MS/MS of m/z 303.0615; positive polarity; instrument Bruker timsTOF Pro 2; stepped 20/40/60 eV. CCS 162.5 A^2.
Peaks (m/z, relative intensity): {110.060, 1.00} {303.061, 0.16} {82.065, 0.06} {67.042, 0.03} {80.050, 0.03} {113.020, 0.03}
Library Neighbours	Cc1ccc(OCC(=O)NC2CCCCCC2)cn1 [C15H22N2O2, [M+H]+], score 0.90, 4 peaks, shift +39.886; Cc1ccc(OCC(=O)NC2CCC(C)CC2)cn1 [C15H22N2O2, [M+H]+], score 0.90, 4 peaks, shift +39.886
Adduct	[M+H]+
Formula	C12H12F2N2O3S
Groups	sulfonamide; benzene ring; aryl fluoride
Smiles	CCc1cnc(CNS(=O)(=O)c2ccc(F)cc2F)o1
Name	N-[(5-ethyl-1,3-oxazol-2-yl)methyl]-2,4-difluorobenzene-1-sulfonamide
